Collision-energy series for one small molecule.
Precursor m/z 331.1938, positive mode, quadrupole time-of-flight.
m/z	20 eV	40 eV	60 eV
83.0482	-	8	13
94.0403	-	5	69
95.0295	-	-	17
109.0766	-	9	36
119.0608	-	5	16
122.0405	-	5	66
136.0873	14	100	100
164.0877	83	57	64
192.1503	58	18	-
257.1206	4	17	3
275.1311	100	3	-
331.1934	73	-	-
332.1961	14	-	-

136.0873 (C7H10N3+) becomes the base peak at high energy, while 275.1311 (C14H16FN4O+) holds that role at low energy.
How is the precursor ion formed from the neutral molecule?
[M+H]+
Molecular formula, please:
C18H23FN4O
Resolved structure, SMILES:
CC(C)(C)n1cc(NC2CCCN(c3ccccc3F)C2=O)cn1
Common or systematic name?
3-[(1-tert-butyl-1H-pyrazol-4-yl)amino]-1-(2-fluorophenyl)piperidin-2-one
